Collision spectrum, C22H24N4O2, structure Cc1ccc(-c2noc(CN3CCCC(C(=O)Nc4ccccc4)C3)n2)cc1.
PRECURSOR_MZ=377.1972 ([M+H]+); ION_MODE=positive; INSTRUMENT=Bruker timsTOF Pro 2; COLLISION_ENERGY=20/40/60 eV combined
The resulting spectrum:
84.082  4 (C5H10N+);
106.066  13 (C7H8N+);
112.076  4 (C6H10NO+);
124.076  4 (C7H10NO+);
174.092  15 (C11H12NO+);
217.134  100 (C13H17N2O+);
377.199  13 (C22H25N4O2+)
CCS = 198.9
